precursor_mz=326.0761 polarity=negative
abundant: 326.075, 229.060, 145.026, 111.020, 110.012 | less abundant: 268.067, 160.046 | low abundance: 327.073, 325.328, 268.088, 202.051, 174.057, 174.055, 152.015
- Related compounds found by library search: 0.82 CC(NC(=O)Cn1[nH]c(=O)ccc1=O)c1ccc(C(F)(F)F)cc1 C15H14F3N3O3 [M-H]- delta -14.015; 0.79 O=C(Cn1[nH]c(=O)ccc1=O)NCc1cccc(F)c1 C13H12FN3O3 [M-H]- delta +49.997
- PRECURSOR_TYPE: [M-H]-
- Formulas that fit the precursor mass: C14H12F3N3O3 (+0.9 ppm), C11H19ClFN3O3S (+4.3 ppm), C9H18F5N3S2 (-8.7 ppm), C9H19ClN5O4P (-9.0 ppm); 71 CHNOPSFCl formulas within 10 ppm
- what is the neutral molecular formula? C14H12F3N3O3
- Composition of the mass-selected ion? C14H11F3N3O3-
- Molecular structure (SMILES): O=C(Cn1[nH]c(=O)ccc1=O)NCc1cccc(C(F)(F)F)c1
- Proposed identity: 2-(3,6-dioxo-1,2,3,6-tetrahydropyridazin-1-yl)-N-{[3-(trifluoromethyl)phenyl]methyl}acetamide
- Which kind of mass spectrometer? Bruker timsTOF Pro 2
- CE: 20/40/60 eV combined
- CCS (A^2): 176.7
